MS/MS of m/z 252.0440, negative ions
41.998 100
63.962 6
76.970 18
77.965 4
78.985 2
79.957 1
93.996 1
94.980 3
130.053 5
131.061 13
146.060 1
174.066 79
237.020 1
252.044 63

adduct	[M-H]-
neutral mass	253.0521
formula	C10H11N3O3S
smiles	Cc1[nH]nc2ccc(C(=O)NS(C)(=O)=O)cc12
instrument	Orbitrap ID-X
collision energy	45% (normalized)
